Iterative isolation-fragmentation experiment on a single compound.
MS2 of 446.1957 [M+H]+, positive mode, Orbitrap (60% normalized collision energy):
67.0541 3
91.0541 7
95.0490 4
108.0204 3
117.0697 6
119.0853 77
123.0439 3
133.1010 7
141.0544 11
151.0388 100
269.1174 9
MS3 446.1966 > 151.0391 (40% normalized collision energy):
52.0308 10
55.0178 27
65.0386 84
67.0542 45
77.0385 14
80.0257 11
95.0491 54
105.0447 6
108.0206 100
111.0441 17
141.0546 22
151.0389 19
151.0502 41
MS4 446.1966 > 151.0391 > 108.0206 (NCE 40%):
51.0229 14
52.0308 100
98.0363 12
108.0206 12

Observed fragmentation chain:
C27H28NO5+ -(C19H21NO2)-> C8H7O3+ -(C2H3O)-> C6H4O2+
FORMULA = C27H27NO5
SMILES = COc1ccc(C(=O)NC2(C(=O)O)Cc3ccccc3C2)cc1OCCc1cccc(C)c1
